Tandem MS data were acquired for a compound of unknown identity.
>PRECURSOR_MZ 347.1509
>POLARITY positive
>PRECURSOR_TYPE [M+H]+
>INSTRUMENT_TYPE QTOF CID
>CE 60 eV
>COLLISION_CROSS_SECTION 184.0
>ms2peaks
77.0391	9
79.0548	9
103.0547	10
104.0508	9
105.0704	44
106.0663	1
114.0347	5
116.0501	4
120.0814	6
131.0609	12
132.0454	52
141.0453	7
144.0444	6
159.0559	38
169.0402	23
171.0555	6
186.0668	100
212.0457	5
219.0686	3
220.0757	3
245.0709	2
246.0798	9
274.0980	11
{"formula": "C20H18N4O2", "smiles": "CNC(=O)CC(Nc1ncnc2c1oc1ccccc12)c1ccccc1"}
